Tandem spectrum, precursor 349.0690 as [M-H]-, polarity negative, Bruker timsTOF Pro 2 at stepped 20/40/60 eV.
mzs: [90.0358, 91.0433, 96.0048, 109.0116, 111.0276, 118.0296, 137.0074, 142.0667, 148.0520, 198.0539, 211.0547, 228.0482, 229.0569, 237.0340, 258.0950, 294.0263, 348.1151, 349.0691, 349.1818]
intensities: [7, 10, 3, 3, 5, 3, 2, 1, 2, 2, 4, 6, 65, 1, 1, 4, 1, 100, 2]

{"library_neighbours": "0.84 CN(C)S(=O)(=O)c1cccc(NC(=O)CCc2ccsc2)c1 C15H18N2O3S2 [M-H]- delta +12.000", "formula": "C16H18N2O3S2", "groups": "amide; sulfonamide; benzene ring; thiophene", "smiles": "O=C(CCc1ccsc1)Nc1cccc(S(=O)(=O)NC2CC2)c1", "name": "N-[3-(cyclopropylsulfamoyl)phenyl]-3-(thiophen-3-yl)propanamide"}
